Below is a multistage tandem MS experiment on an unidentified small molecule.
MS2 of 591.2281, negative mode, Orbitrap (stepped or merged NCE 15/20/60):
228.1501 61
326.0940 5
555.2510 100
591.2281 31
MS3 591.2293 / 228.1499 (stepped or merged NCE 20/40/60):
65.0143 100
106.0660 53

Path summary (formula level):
C31H33ClFN6O3-, minus C17H15ClFN3O3 gives C14H18N3-
{"adduct": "[M+Cl]-", "formula": "C31H33FN6O3", "class": "Azoles / Pyrazoles", "name": "Pexmetinib", "smiles": "Cc1ccc(-n2nc(C(C)(C)C)cc2NC(=O)NCc2cc(F)ccc2Oc2ccc3c(cnn3CCO)c2)cc1"}
